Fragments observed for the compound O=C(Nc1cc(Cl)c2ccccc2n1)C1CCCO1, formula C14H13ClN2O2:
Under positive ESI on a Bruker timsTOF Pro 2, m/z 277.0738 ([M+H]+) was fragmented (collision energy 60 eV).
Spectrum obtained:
mzs = [71.050,99.024,100.019,126.034,127.042,135.001,154.041,162.011,179.038]
intensities = [7,3,2,22,29,3,8,100,23]
ann = ["C4H7O+","","","C9H4N+","C9H5N+","","","C9H5ClN+","C9H8ClN2+"]
